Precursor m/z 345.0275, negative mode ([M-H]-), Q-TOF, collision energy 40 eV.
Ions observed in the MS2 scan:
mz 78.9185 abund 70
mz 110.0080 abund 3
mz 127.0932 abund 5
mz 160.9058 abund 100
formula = C13H19BrN2O2S
diagnostic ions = 78.9185 = bromide
smiles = O=C(NCc1sccc1Br)N1CCCCC1CCO
name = N-[(3-bromothiophen-2-yl)methyl]-2-(2-hydroxyethyl)piperidine-1-carboxamide
